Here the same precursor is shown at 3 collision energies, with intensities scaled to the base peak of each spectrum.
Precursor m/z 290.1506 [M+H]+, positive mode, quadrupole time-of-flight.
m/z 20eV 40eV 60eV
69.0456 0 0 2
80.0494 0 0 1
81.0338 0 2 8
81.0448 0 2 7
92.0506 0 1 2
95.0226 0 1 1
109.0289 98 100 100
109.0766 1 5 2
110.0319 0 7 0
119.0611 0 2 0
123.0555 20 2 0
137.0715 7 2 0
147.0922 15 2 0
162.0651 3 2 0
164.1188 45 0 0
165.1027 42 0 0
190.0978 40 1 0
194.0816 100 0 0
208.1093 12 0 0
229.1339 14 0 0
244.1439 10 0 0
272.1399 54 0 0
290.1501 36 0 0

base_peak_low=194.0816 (C10H12NO3+); base_peak_high=109.0289 (C6H5O2+)
{"fragments": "272.1399 C15H18N3O2+; 208.1093 C10H14N3O2+; 194.0816 C10H12NO3+; 190.0978 C10H12N3O+; 165.1027 C9H13N2O+; 164.1188 C9H14N3+; 147.0922 C9H11N2+; 123.0555 C6H7N2O+", "formula": "C15H19N3O3", "smiles": "CCn1cc(C2OCCC2NC(=O)c2occc2C)cn1"}
